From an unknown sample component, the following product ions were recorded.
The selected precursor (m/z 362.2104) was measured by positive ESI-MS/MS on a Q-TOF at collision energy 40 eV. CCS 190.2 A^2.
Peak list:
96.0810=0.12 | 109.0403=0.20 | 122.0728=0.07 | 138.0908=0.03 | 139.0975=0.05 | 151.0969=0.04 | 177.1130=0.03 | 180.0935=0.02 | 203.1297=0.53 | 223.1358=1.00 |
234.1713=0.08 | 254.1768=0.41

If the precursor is [M+H]+, then M = 362.2104 - 1.0073 = 361.2031 Da.
Accurate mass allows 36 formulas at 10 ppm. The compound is C17H24FN7O (+1.3 ppm, 9 rings plus double bonds).
Identify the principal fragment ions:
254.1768 C12H21FN5+, loss of C5H4N2O
234.1713 C12H20N5+, loss of C5H5FN2O
223.1358 C11H16FN4+, loss of C6H9N3O
151.0969 C7H11N4+, loss of C10H14FN3O
139.0975 C6H11N4+, loss of C11H14FN3O
109.0403 C5H5N2O+, loss of C12H20FN5
96.0810 C6H10N+, loss of C11H15FN6O
Annotation: C1C(F)CC(CN(C)C(=O)c2c[nH]c(C)n2)N1c1ccnc(N(C)C)n1, C17H24FN7O
